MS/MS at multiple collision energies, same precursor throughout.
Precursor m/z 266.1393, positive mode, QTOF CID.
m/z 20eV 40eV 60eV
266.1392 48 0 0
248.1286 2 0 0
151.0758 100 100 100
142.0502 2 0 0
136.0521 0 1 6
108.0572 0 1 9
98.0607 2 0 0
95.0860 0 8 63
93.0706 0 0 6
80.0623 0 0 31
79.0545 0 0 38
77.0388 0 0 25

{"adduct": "[M+H]+", "formula": "C14H19NO4", "smiles": "CCc1cc(C(=O)N2CCC(C(=O)O)C2)oc1CC", "name": "1-(4,5-diethylfuran-2-carbonyl)pyrrolidine-3-carboxylic acid"}
